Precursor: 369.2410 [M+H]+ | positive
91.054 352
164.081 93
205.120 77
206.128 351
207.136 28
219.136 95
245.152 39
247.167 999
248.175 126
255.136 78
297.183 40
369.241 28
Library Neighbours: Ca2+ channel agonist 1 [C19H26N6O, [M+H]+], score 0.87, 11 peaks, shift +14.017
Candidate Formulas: C18H37ClO5 (+2.1 ppm), C17H37O6P (+2.6 ppm), C22H34F2S (-3.3 ppm), C20H28N6O (+3.4 ppm); 18 CHNOPSFCl formulas within 5 ppm
Formula: C20H28N6O
Diagnostic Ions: 91.054 = benzyl/tropylium
Smiles: CCC(CO)Nc1nc(N(C)Cc2ccccc2)c2ncn(C(C)C)c2n1
Name: Aftin-4
Instrument: Orbitrap ID-X
Collision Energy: NCE 45
